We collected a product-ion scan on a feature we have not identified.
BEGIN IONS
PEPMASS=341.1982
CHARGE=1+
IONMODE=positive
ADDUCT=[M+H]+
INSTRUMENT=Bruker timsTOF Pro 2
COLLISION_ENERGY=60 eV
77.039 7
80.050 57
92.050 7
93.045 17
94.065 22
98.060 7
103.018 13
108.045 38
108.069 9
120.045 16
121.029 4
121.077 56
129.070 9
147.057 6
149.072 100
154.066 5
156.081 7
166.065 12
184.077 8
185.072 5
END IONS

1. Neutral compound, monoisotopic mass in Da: 340.1899
2. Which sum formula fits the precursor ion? C19H25N4O2+
3. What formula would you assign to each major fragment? 149.072 C8H9N2O+, 121.077 C7H9N2+, 120.045 C7H6NO+, 108.069 C6H8N2+, 103.018 C7H3O+, 94.065 C6H8N+, 93.045 C5H5N2+, 80.050 C5H6N+
4. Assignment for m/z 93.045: C5H5N2+
5. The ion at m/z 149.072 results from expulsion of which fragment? C11H16N2O
6. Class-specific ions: 77.039 = phenyl
7. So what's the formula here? C19H24N4O2
8. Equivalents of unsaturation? 10
9. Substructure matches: amide, benzene ring, pyrimidine
10. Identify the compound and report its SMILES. CCc1nc(C)ncc1C(=O)Nc1ccc(C(=O)NC(C)(C)C)cc1
